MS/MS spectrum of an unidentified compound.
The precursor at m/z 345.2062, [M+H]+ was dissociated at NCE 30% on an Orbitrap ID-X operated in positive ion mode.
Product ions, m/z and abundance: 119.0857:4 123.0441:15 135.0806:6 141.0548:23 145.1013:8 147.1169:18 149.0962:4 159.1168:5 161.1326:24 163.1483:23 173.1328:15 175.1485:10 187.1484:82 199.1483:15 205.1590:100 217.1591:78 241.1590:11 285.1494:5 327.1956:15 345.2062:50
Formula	C21H28O4
Class	Naphthopyrans
Smiles	CC1CC(=O)C2=C(O1)OC1(C)CCC3C(C)(C)C=CC(=O)C3(C)C1C2
